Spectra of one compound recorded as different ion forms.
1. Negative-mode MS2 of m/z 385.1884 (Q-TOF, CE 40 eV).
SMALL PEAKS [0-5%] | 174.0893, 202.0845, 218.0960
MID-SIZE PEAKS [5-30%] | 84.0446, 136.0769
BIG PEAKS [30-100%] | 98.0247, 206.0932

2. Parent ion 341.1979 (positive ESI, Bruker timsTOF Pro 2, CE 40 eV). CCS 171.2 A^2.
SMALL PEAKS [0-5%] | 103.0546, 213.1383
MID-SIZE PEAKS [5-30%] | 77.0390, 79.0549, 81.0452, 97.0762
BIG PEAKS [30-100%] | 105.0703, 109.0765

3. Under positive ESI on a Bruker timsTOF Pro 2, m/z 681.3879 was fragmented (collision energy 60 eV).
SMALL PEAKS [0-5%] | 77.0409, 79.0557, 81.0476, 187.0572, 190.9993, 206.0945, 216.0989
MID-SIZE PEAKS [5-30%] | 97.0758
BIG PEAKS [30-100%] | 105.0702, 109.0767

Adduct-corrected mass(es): 340.1902 from 385.1884 as [M+HCOO]-; 340.1906 from 341.1979 as [M+H]+; 340.1903 from 681.3879 as [2M+H]+.
Q: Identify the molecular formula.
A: C19H24N4O2
Q: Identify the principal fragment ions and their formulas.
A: from the [M+HCOO]- precursor, 206.0932 C10H12N3O2-; 98.0247 C4H4NO2-; 84.0446 C4H6NO-
Q: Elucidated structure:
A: CCn1cc(CNC(=O)C2CC(=O)N(Cc3ccc(C)cc3)C2)cn1
